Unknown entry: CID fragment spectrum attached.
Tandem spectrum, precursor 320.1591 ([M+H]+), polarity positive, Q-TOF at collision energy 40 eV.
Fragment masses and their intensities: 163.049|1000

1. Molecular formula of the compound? C14H20F3N3O2
2. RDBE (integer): 5
3. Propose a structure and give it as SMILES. Cn1ncc(CN2CCC(CCC(=O)O)CC2)c1C(F)(F)F
4. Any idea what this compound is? 3-(1-{[1-methyl-5-(trifluoromethyl)-1H-pyrazol-4-yl]methyl}piperidin-4-yl)propanoic acid
